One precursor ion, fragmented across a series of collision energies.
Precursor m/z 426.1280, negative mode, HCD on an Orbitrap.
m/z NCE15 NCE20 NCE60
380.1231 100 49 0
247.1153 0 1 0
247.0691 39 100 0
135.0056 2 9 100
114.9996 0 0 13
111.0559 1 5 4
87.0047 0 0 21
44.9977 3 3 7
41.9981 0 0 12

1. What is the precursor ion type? [M+HCOO]-
2. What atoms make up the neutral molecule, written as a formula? C18H18F3N3O3
3. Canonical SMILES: c1(C)ccc(NC(=O)N2CCN(C(=O)c3ccoc3C(F)(F)F)CC2)cc1
